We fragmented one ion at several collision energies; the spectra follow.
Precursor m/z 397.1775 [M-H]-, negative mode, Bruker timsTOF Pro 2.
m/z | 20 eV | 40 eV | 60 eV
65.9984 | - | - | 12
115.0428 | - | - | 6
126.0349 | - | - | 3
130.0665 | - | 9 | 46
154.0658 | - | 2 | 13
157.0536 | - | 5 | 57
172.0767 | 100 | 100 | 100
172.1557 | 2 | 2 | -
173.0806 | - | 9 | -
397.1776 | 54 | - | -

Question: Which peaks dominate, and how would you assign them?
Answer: 172.0767 C11H10NO-; 157.0536 C10H7NO-; 154.0658 C11H8N-; 130.0665 C9H8N-; 65.9984 C3NO-
Question: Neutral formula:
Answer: C22H26N2O5
Question: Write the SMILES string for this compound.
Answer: CCc1ccc(-c2cc(C(=O)N3CC4(CCOCC4)CC3CC(=O)O)no2)cc1
Question: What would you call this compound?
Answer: 2-{2-[5-(4-ethylphenyl)-1,2-oxazole-3-carbonyl]-8-oxa-2-azaspiro[4.5]decan-3-yl}acetic acid
